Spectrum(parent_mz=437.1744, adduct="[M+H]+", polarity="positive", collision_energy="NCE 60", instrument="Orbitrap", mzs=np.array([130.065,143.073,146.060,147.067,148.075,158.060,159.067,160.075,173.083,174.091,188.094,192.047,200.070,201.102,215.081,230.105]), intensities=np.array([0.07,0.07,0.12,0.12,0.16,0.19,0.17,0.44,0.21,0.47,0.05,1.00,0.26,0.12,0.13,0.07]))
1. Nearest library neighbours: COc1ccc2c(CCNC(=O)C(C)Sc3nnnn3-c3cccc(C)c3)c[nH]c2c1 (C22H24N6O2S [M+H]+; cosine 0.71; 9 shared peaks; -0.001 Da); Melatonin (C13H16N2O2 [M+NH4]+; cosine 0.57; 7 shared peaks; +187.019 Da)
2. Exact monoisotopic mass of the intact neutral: 436.1681
3. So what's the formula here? C22H24N6O2S
4. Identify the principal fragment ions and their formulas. 215.081 C12H11N2O2+; 200.070 C12H10NO2+; 174.091 C11H12NO+; 173.083 C11H11NO+; 160.075 C10H10NO+; 158.060 C10H8NO+; 148.075 C9H10NO+; 146.060 C9H8NO+
5. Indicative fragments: 130.065 = indolylmethyl (quinolinium)
6. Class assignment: Azoles / Tetrazoles
7. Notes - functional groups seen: amide, methoxy, thioether, benzene ring, indole
8. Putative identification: 2-[1-(2-ethylphenyl)tetrazol-5-yl]sulfanyl-N-[2-(6-methoxy-1H-indol-3-yl)ethyl]acetamide
9. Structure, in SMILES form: CCc1ccccc1-n1nnnc1SCC(=O)NCCc1c[nH]c2cc(OC)ccc12
